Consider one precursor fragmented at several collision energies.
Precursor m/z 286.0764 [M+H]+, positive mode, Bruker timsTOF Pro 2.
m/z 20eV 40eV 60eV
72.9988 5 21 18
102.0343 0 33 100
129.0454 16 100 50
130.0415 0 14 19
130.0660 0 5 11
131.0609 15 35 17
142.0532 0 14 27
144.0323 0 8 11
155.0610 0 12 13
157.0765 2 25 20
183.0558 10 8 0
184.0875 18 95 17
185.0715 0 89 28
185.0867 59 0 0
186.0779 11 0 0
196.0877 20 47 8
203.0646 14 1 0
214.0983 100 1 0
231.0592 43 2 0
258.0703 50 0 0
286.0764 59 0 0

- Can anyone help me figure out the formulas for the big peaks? 185.0715 C11H9N2O+, 157.0765 C10H9N2+, 155.0610 C10H7N2+, 142.0532 C9H6N2+, 131.0609 C8H7N2+, 130.0660 C9H8N+, 129.0454 C8H5N2+, 102.0343 C7H4N+
- Assigned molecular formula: C13H11N5OS
- Structure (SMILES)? N#Cc1ccc(N2CCC(Sc3cnn[nH]3)C2=O)cc1
